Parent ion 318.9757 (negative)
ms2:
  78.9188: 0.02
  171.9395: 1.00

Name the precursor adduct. [M-H]-
Q: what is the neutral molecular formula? C10H13BrN2O3S
Proposed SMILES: CC(C)(C)C(=O)NS(=O)(=O)c1ccc(Br)cn1
MS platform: Orbitrap ID-X
Which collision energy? 30% (normalized)
